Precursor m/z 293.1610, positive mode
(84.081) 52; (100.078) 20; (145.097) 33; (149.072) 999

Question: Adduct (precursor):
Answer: [M+H]+
Question: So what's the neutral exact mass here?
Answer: 292.1535
Question: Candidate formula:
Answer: C14H20N4O3
Question: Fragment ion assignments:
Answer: 149.072 C8H9N2O+; 145.097 C6H13N2O2+; 84.081 C5H10N+
Question: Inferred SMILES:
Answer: NC(=O)C1(O)CCCN(C(=O)c2[nH]nc3c2CCCC3)C1
Question: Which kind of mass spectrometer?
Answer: Bruker timsTOF Pro 2
Question: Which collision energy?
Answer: 40 eV
Question: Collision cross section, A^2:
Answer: 166.2
